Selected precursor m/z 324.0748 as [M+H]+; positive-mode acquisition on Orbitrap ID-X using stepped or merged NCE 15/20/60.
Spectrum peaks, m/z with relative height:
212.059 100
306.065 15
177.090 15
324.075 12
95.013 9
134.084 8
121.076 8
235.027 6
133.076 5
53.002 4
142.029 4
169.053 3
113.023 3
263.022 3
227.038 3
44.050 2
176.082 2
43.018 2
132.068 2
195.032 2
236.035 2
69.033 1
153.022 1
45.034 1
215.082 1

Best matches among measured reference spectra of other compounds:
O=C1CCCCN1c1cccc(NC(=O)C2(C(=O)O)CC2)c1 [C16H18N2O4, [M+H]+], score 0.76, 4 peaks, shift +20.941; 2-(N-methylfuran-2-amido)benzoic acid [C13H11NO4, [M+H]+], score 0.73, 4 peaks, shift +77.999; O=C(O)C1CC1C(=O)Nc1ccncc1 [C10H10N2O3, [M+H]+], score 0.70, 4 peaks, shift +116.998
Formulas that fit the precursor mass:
C14H14ClN3O4 (+0.7 ppm), C11H15ClFN3O5 (-2.8 ppm), C8H15ClN7O3P (+3.9 ppm), C15H15ClFN3S (+4.9 ppm); 40 CHNOPSFCl formulas within 5 ppm
Which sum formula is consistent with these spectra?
C14H14ClN3O4
What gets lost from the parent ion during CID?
H2O (water) to 306.065
Anyone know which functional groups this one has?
carboxylic acid, amide, urea, benzene ring, aryl chloride
What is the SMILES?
O=C1NCCN1c1cc(NC(=O)C2(C(=O)O)CC2)ccc1Cl
